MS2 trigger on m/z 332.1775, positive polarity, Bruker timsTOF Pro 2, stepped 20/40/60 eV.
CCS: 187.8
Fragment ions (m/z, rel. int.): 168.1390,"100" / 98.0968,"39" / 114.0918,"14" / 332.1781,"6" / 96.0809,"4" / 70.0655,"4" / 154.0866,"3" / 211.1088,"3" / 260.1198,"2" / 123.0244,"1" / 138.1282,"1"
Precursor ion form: [M+H]+. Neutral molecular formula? C18H22FN3O2. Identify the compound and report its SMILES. Fc1ccc(-c2nnc(CN3CCC(OCC4CC4)CC3)o2)cc1.
